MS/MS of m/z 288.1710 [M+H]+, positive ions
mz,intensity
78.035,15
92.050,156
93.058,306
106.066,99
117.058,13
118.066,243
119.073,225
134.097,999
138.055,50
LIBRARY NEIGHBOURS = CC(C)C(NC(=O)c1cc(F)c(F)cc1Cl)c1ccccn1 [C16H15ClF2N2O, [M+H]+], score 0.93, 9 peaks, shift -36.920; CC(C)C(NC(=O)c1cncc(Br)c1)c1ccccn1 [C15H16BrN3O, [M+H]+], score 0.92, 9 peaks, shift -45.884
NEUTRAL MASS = 287.1634
CANDIDATE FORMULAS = C16H21N3O2 (+1.2 ppm), C11H22ClN7 (+4.2 ppm), C10H23F2N3O4 (-6.8 ppm); 14 CHNOPSFCl formulas within 10 ppm
FORMULA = C16H21N3O2
PRECURSOR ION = C16H22N3O2+
FRAGMENTS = 138.055 C7H8NO2+; 134.097 C9H12N+; 119.073 C8H9N+; 118.066 C8H8N+; 93.058 C6H7N+; 92.050 C6H6N+
SMILES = CC(C)c1cc(C(=O)NC(c2ccccn2)C(C)C)no1
NAME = N-[2-methyl-1-(pyridin-2-yl)propyl]-5-(propan-2-yl)-1,2-oxazole-3-carboxamide
INSTRUMENT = Bruker timsTOF Pro 2
COLLISION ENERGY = 40 eV
CCS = 172.8
